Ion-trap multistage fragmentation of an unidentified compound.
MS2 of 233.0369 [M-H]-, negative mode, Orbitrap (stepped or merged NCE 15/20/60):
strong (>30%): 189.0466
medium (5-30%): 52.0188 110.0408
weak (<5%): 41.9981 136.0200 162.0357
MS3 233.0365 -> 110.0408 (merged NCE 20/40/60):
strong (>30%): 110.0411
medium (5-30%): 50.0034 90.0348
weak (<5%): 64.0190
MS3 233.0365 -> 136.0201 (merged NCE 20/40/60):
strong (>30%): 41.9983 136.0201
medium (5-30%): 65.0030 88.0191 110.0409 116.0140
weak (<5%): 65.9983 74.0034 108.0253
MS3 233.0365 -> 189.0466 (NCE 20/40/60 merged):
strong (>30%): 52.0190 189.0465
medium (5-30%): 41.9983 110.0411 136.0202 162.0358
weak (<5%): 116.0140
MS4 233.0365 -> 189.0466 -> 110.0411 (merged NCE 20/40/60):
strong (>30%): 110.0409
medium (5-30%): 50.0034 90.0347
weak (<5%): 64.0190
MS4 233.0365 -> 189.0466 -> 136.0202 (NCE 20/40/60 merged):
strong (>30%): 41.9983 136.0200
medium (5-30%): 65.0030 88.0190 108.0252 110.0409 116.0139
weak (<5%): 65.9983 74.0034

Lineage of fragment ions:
C11H6FN2O3- -(CO2)-> C10H6FN2O-
FORMULA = C11H7FN2O3
NAME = 1-(4-fluorophenyl)-6-oxo-1,6-dihydropyridazine-3-carboxylic acid
SMILES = O=C(O)c1ccc(=O)n(-c2ccc(F)cc2)n1
